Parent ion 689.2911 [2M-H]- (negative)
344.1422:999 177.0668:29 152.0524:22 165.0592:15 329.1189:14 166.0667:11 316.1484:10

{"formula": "C18H20FN3O3", "smiles": "COc1cc(N2CCN(C(=O)c3cc(C)nc(O)c3)CC2)ccc1F", "name": "4-[4-(4-fluoro-3-methoxyphenyl)piperazine-1-carbonyl]-6-methylpyridin-2-ol", "instrument": "Bruker timsTOF Pro 2", "collision_energy": "60 eV", "ccs": "257.6"}
